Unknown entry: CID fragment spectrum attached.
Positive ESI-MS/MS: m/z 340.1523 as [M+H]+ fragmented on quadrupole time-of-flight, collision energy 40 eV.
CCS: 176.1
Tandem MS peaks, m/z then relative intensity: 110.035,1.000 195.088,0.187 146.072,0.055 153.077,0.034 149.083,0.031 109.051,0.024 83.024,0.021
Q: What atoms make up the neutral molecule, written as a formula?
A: C16H17N7O2
Q: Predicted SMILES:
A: C1OCCN(C(=O)c2ncn(C)n2)C1c1ncnn1-c1ccccc1
